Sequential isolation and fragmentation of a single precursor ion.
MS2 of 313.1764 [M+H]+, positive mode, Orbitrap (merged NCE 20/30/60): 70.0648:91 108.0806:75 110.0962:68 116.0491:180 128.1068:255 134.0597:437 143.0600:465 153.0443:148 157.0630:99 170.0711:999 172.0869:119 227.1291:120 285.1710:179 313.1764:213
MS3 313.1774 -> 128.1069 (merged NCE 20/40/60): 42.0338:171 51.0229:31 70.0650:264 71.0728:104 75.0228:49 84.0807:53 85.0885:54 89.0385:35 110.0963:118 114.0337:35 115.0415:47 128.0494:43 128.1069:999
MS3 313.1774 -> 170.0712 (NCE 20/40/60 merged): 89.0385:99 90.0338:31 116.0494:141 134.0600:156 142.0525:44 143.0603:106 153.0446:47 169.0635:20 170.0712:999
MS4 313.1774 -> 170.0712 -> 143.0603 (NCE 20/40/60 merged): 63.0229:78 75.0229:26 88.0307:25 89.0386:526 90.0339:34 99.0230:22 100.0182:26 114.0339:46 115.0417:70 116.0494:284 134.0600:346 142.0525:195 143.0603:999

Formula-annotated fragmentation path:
C16H21N6O+ -(C9H7N5)-> C7H14NO+
FORMULA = C16H20N6O
SMILES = CC1CN(Cc2cn(-c3ccc4nc[nH]c4c3)nn2)CC(C)O1
